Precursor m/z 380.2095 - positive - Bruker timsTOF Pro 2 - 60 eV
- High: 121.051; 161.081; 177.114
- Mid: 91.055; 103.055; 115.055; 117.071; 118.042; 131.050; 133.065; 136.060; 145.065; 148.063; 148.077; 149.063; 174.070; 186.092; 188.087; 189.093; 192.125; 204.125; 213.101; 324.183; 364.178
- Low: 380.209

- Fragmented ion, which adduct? [M+H]+
- What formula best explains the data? C21H25N5O2
- Predicted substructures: aniline nitrogen; benzene ring; pyrrolidine
- Structure, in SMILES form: CC(C)(C)c1nnc2ccc(N3CCCC3c3ccc4c(c3)OCCO4)nn12
